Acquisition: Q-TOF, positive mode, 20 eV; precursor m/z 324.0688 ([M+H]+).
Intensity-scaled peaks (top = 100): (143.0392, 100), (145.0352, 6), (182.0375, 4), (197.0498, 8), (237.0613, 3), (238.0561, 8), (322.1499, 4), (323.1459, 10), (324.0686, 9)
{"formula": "C13H14ClN5OS", "smiles": "Nc1cc(N)nc(SCCC(=O)Nc2cccc(Cl)c2)n1"}
